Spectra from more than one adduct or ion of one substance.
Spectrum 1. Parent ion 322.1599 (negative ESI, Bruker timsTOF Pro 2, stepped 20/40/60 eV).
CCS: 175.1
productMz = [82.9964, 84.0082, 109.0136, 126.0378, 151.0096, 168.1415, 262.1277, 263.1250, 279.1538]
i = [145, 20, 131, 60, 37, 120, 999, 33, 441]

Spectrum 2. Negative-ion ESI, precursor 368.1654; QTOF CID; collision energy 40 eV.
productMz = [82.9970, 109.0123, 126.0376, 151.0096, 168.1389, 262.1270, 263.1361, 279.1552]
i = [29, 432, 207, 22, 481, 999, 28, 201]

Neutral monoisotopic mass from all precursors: 323.1672 from 322.1599 as [M-H]-; 323.1672 from 368.1654 as [M+HCOO]-.
1. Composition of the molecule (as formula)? C16H25N3O2S
2. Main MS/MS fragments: from the [M-H]- precursor, 279.1538 C15H23N2OS-; 262.1277 C15H20NOS-; 168.1415 C10H18NO-; 109.0136 C6H5S-; 82.9964 C4H3S-
3. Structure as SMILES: C1CC(C)CCC1(C)NC(=O)CC(NC(N)=O)c1cccs1
